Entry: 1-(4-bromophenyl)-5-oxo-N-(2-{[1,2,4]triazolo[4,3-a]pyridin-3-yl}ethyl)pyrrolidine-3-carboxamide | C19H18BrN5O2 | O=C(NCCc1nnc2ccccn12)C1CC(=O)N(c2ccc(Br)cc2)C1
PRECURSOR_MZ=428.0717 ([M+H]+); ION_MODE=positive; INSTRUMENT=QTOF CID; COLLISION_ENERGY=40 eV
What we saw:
- 93.0445 : 4 "C5H5N2+"
- 134.0720 : 10 "C7H8N3+"
- 146.0719 : 100 "C8H8N3+"
- 163.0986 : 53 "C8H11N4+"
- 183.9762 : 2 "C7H7BrN+"
- 217.1096 : 8 "C11H13N4O+"
- 244.0975 : 3 "C12H12N4O2+"
- 245.1043 : 32 "C12H13N4O2+"
- 257.1038 : 3 "C13H13N4O2+"
- 428.0710 : 6 "C19H19BrN5O2+"
CCS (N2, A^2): 181.6
